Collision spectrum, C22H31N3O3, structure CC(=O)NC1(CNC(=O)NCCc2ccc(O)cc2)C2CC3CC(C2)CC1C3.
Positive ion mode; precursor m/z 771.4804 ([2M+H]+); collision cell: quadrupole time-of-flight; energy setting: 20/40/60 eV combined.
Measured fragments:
strong (>30%): 138.092 [C8H12NO+] 207.150 [C12H19N2O+] 249.160 [C14H21N2O2+] 386.245 [C22H32N3O3+]
medium (5-30%): 121.065 [C8H9O+] 223.182 [C13H23N2O+] 327.208 [C20H27N2O2+]
weak (<5%): 164.144 [C11H18N+] 190.122 [C12H16NO+] 206.156 [C13H20NO+] 771.482
CCS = 279.9
